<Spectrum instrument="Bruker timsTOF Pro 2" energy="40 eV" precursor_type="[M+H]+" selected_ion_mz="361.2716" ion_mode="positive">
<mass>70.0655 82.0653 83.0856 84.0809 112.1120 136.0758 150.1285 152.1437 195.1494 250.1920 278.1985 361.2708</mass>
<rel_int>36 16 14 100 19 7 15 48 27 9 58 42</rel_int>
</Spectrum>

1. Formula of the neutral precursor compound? C19H32N6O
2. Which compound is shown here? N-[1-(cyclopentylmethyl)pyrrolidin-3-yl]-5-methyl-1-(piperidin-4-yl)-1H-1,2,3-triazole-4-carboxamide
3. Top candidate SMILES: Cc1c(C(=O)NC2CCN(CC3CCCC3)C2)nnn1C1CCNCC1
